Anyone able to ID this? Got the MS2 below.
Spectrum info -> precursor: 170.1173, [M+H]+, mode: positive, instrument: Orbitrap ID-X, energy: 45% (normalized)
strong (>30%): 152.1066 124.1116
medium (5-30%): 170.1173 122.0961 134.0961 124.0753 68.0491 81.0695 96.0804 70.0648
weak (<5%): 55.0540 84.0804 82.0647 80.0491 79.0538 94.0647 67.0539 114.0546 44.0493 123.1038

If [M+H]+ is correct, the neutral compound is 170.1173 - 1.0073 = 169.1100 Da.
Formula: C9H15NO2 | error -1.5 ppm | RDBE 3 | only hit within 5 ppm
Annotated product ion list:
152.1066 C9H14NO+, loss of water (H2O)
134.0961 C9H12N+, loss of two waters (H4O2)
124.1116 C8H14N+, loss of formic acid (or H2O + CO) (CH2O2)
124.0753 C7H10NO+, loss of C2H6O
122.0961 C8H12N+, loss of CH4O2
96.0804 C6H10N+, loss of C3H6O2
81.0695 C6H9+, loss of C3H7NO2
70.0648 C4H8N+, loss of C5H8O2; pyrrolinium (proline/pyrrolidine immonium)
68.0491 C4H6N+, loss of C5H10O2
What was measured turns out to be O=C(O)C1CC2CCCCN2C1, i.e. C9H15NO2.
